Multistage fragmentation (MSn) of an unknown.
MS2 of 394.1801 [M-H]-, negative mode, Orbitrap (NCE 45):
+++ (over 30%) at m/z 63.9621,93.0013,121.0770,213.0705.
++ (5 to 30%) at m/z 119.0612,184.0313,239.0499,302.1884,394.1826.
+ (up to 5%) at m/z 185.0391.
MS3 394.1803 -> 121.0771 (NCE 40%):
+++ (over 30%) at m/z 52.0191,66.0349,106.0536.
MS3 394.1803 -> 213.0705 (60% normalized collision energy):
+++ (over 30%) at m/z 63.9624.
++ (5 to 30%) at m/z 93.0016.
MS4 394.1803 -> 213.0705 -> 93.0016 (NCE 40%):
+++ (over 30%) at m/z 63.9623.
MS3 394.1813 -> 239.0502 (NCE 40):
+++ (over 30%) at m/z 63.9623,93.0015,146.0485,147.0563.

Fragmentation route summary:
C19H28N3O4S- -(C12H19NO4S)-> C7H9N2-
C19H28N3O4S- -(C10H15NO2)-> C9H13N2O2S- -(C7H8N2)-> C2H5O2S-
1. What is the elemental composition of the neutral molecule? C19H29N3O4S
2. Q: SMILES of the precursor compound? CCS(=O)(=O)Nc1ccc(NC(=O)NC2C(C)C(OC)C23CCC3)cc1C
